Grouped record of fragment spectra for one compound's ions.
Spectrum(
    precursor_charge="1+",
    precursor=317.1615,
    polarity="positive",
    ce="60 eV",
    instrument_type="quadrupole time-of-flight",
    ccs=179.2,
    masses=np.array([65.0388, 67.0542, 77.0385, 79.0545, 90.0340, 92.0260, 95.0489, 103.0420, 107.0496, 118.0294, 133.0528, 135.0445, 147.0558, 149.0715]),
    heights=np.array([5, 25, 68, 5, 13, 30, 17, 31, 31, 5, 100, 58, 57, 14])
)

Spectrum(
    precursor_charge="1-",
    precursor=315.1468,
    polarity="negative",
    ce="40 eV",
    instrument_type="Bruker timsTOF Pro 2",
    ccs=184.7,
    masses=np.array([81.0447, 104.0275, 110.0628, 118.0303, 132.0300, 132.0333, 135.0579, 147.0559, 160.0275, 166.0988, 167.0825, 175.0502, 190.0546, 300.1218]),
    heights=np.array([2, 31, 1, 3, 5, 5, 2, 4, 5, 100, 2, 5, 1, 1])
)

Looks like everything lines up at 316.1542 from 317.1615 as [M+H]+; 316.1541 from 315.1468 as [M-H]- neutral.
{"formula": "C16H20N4O3", "fragments": "from the [M-H]- precursor, 175.0502 C9H7N2O2-, 160.0275 C8H4N2O2-, 147.0559 C8H7N2O-, 132.0333 C7H4N2O-", "smiles": "CNC(=O)C1CCCC1Nc1nnc(-c2ccc(OC)cc2)o1"}
